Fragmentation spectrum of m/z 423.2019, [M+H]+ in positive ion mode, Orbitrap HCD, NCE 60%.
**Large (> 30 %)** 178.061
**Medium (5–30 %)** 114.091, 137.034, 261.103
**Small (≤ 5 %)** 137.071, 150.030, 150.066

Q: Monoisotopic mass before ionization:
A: 422.1954
Q: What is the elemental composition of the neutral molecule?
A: C23H26N4O4
Q: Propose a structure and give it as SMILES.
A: COc1ccc2ccccc2c1C1NC(=O)NC2=C1C(=O)N(CCN1CCOCC1)C2
